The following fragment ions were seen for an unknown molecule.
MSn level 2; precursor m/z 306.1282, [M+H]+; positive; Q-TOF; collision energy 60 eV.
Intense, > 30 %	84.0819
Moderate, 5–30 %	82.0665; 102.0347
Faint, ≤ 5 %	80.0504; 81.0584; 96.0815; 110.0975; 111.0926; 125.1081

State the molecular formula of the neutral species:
C15H19N3O2S
Structure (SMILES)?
CC1CN2CCCC2CN1S(=O)(=O)c1cccc(C#N)c1
Name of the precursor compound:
3-({3-methyl-octahydropyrrolo[1,2-a]pyrazin-2-yl}sulfonyl)benzonitrile
